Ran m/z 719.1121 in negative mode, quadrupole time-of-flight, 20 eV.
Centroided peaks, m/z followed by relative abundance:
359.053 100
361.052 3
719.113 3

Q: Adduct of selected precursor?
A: [2M-H]-
Q: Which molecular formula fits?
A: C14H12ClF3N4O2
